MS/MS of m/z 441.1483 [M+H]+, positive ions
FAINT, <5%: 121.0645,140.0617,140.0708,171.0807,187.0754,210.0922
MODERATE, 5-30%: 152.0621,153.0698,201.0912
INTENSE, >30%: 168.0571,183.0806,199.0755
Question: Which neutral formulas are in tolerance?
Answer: C21H18F2N6O3 (+0.4 ppm), C23H24N2O5S (+1.0 ppm), C19H28F3O4PS (+2.8 ppm), C12H23F2N10O2PS (-4.9 ppm); 132 CHNOPSFCl formulas within 5 ppm
Question: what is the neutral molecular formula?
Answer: C23H24N2O5S
Question: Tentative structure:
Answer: c1cc(OC)ccc1-c1ccc(S(=O)(=O)N2CC(Oc3cc(C)n(C)c(=O)c3)C2)cc1
Question: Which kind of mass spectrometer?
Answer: Orbitrap ID-X
Question: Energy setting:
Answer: NCE 60%
